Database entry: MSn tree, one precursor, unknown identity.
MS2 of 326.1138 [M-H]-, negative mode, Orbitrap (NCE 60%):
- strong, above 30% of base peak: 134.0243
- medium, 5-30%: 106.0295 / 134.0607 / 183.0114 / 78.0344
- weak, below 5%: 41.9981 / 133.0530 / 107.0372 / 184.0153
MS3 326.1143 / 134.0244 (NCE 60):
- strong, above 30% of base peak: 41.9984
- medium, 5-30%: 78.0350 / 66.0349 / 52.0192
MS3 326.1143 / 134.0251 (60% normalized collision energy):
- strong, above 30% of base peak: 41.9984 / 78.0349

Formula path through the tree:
C17H16N3O4-, minus C10H12N2O2 gives C7H4NO2-
C17H16N3O4-, minus C10H12N2O2 gives C7H4NO2-
Formula	C17H17N3O4
Name	N-[4-(carbamoylmethoxy)phenyl]-6-cyclopropyl-2-oxo-1,2-dihydropyridine-4-carboxamide
Smiles	C1CC1c1cc(C(=O)Nc2ccc(OCC(N)=O)cc2)cc(=O)[nH]1
